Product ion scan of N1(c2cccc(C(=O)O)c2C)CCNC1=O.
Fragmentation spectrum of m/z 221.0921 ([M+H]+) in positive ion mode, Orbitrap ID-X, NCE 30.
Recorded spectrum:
MAJOR [>30%]: m/z 132.0805	203.0814
MODERATE [5-30%]: m/z 117.0571	175.0865
MINOR [<5%]: m/z 177.1023	221.0934
